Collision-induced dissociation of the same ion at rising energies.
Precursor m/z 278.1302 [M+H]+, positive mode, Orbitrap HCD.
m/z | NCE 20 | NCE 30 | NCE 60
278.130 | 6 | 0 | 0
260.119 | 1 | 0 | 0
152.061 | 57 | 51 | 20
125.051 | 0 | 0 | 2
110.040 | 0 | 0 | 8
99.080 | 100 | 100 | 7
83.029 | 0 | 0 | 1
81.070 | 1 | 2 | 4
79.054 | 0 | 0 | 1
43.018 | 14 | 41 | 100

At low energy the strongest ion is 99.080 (C6H11O+), but at high energy 43.018 (C2H3O+) outgrows it.
1. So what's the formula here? C14H16FN3O2
2. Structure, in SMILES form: CC1CC(C)C(C(=O)Nc2n[nH]c3cc(F)ccc23)O1
